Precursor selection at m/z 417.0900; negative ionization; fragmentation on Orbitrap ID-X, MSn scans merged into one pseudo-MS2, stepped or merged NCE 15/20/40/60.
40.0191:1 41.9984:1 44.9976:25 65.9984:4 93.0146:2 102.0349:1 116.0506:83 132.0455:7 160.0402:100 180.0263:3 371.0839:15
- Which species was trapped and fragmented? [M+HCOO]-
- So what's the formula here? C19H14F2N2O4
- SMILES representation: O=C(CNC(=O)c1ccccc1)OCc1cc(-c2ccc(F)cc2F)on1
